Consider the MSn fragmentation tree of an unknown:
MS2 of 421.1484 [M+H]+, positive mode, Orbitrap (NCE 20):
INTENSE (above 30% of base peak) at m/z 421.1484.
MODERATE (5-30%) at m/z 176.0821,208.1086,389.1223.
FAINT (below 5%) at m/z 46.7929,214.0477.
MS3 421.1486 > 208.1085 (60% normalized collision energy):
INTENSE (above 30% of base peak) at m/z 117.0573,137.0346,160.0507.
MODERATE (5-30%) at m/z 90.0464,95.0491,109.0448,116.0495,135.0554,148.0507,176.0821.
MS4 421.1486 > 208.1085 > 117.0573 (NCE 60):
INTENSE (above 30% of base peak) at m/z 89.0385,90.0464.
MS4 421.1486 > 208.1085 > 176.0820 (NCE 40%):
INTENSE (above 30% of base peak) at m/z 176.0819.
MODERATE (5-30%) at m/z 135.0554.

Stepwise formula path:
C20H20F3N4O3+ -(C10H6F3NO)-> C10H14N3O2+ -(C2H7N2O2)-> C8H7N+
C20H20F3N4O3+ -(C10H6F3NO)-> C10H14N3O2+ -(CH4O)-> C9H10N3O+
1. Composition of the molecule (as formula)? C20H19F3N4O3
2. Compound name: DGAT1-IN-3
3. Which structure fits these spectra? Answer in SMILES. COCCN(C)c1ccc(NC(=O)c2nc(-c3ccccc3)oc2C(F)(F)F)cn1
